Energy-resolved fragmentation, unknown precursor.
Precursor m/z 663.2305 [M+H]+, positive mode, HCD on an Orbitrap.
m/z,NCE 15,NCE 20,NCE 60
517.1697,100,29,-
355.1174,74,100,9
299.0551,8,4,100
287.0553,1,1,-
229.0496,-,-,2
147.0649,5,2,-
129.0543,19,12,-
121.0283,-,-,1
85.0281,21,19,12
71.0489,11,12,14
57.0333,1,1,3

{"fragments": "517.1697 C26H29O11+, 355.1174 C20H19O6+, 129.0543 C6H9O3+, 85.0281 C4H5O2+, 71.0489 C4H7O+", "formula": "C32H38O15", "np_class": "Shikimates and Phenylpropanoids / Flavonoids", "smiles": "CC(C)=CCc1c(OC2OC(CO)C(O)C(O)C2O)cc(O)c2c(=O)c(OC3OC(C)C(O)C(O)C3O)c(-c3ccc(O)cc3)oc12", "name": "Epimedoside A"}
